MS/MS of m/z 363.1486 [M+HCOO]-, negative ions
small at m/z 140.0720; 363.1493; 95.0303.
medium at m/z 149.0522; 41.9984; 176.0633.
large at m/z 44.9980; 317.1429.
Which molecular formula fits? C16H19FN4O2. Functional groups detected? alcohol; urea; benzene ring; pyrazole; aryl fluoride. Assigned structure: O=C(Nc1cnn(-c2ccccc2F)c1)NC1CCC(O)CC1. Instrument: Orbitrap ID-X, MSn scans merged into one pseudo-MS2. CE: stepped or merged NCE 15/20/40/60.
